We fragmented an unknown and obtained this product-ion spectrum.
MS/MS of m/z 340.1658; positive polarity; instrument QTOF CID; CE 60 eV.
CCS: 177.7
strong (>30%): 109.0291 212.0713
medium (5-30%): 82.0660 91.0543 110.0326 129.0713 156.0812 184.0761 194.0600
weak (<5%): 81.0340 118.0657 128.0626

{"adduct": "[M+H]+", "neutral_mass": "339.1583", "precursor_ion": "C19H22N3O3+", "fragments": "212.0713 C13H10NO2+; 109.0291 C6H5O2+; 91.0543 C7H7+", "diagnostic_ions": "91.0543 = benzyl/tropylium", "formula": "C19H21N3O3", "rdbe": "11", "groups": "amide; lactam; primary amine; benzene ring; pyrrolidine; furan", "name": "1-({2-[3-(aminomethyl)pyrrolidine-1-carbonyl]furan-3-yl}methyl)-2,3-dihydro-1H-indol-2-one", "smiles": "NCC1CCN(C(=O)c2occc2CN2C(=O)Cc3ccccc32)C1"}
